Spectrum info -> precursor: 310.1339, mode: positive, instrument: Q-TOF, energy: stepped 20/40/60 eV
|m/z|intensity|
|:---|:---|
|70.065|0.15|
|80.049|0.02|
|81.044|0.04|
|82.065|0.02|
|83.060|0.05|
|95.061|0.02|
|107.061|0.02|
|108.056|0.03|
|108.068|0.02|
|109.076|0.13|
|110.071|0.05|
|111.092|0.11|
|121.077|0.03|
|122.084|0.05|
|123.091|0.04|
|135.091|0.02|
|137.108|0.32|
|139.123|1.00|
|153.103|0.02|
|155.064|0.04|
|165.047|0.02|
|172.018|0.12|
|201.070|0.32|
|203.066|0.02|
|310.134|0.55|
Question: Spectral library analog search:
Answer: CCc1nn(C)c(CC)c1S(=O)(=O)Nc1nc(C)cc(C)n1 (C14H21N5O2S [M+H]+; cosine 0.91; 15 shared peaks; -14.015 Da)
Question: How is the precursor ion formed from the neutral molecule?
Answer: [M+H]+
Question: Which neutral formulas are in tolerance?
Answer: C13H16F5N3 (+0.6 ppm), C13H19N5O2S (+2.2 ppm), C8H19F4N5OS (+6.4 ppm), C15H20ClN3O2 (+7.2 ppm); 33 CHNOPSFCl formulas within 10 ppm
Question: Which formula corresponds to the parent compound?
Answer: C13H19N5O2S
Question: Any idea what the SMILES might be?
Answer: CCc1nn(C)c(CC)c1S(=O)(=O)Nc1nccc(C)n1
